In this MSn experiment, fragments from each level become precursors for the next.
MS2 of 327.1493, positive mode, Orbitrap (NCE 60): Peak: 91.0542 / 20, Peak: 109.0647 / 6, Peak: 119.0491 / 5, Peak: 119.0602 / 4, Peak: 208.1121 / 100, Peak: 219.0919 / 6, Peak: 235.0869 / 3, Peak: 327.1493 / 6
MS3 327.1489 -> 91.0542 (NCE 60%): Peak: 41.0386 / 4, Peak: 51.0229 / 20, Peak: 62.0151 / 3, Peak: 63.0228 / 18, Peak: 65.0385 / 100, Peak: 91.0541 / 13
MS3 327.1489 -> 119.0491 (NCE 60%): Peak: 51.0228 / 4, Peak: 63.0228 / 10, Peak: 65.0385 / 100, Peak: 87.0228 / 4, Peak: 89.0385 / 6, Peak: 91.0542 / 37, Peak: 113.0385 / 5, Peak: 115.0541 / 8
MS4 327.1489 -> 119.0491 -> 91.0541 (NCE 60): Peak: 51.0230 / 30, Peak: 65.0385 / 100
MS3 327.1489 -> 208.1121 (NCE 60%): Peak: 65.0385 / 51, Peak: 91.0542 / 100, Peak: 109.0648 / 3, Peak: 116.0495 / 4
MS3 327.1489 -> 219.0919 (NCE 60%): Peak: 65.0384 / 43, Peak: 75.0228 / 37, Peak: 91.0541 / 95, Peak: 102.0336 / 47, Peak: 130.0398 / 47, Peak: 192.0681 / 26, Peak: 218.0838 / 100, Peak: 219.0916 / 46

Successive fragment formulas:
C22H19N2O+ -(C15H12N2O)-> C7H7+
C22H19N2O+ -(C7H8O)-> C15H11N2+
Q: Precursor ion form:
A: [M+H]+
Q: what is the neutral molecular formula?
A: C22H18N2O
Q: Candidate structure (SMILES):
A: Cc1cccc(-n2c(-c3ccccc3C)nc3ccccc3c2=O)c1
